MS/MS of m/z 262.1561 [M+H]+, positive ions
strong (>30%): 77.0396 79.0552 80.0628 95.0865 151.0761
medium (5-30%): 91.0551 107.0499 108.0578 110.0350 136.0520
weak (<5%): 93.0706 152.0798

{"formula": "C14H19N3O2", "fragments": "151.0761 C9H11O2+; 136.0520 C6H6N3O+; 110.0350 C4H4N3O+; 95.0865 C7H11+; 91.0551 C7H7+; 80.0628 C6H8+; 79.0552 C6H7+; 77.0396 C6H5+", "smiles": "CCc1cc(C(=O)Nc2cnn(CC)c2)oc1CC", "name": "4,5-diethyl-N-(1-ethyl-1H-pyrazol-4-yl)furan-2-carboxamide", "instrument": "Bruker timsTOF Pro 2", "collision_energy": "60 eV", "ccs": "171.4"}
